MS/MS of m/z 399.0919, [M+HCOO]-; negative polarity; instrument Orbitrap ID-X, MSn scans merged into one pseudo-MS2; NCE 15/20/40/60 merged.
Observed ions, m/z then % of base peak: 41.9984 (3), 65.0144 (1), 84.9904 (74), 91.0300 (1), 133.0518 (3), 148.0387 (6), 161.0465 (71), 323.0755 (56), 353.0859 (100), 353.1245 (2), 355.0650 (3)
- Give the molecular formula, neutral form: C15H13F3N4O3
- Please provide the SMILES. Cc1noc2ncnc(NC(CO)c3ccccc3OC(F)(F)F)c12
